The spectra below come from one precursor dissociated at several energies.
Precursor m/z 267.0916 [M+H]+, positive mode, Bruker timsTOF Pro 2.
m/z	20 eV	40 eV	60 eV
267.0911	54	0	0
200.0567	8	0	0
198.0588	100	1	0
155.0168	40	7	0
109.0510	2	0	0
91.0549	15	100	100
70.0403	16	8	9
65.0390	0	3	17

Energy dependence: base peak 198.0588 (C9H12NO2S+) at low CE -> 91.0549 (C7H7+) at high CE.
Formula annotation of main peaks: 198.0588 C9H12NO2S+, 155.0168 C7H7O2S+, 91.0549 C7H7+, 70.0403 C2H4N3+. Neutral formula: C11H14N4O2S. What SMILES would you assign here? Cc1ccc(S(=O)(=O)NCCn2cncn2)cc1.
